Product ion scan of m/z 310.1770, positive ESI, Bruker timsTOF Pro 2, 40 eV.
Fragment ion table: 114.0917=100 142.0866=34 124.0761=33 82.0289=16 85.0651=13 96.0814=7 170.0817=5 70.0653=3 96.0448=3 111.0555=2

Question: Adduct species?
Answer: [M+H]+
Question: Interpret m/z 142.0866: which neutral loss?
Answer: C8H12N2O2
Question: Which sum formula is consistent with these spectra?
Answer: C15H23N3O4
Question: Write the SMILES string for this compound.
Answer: CCCc1ncc(CNC(=O)CN2CCCCC(O)C2=O)o1
